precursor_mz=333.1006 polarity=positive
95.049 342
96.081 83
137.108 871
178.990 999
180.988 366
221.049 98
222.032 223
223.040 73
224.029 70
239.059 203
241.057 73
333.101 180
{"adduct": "[M+H]+", "candidate_formulas": "C10H17ClN8OS (-0.4 ppm), C17H17ClN2O3 (+1.7 ppm), C13H15F3N4OS (+4.4 ppm); 83 CHNOPSFCl formulas within 10 ppm", "formula": "C17H17ClN2O3", "fragments": "239.059 C11H12ClN2O2+, 222.032 C11H9ClNO2+, 221.049 C11H10ClN2O+, 178.990 C9H4ClO2+, 137.108 C8H13N2+, 96.081 C6H10N+, 95.049 C6H7O+", "groups": "amide, lactam, benzene ring, furan, aryl chloride", "smiles": "O=C1CC2(CCC2)N(C(=O)c2ccc(Cl)c3occc23)CCN1", "instrument": "Bruker timsTOF Pro 2", "collision_energy": "20 eV", "ccs": "173.1"}
